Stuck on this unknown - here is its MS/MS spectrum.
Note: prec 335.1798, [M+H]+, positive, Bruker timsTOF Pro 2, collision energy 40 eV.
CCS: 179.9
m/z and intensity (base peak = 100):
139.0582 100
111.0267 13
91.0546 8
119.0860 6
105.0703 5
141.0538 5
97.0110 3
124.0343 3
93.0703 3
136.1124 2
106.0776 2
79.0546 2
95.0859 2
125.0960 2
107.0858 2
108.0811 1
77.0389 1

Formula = C18H26N2O2S
Smiles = Cc1cc(C(C)NC(=O)NCC23CC2COC32CCC2)c(C)s1
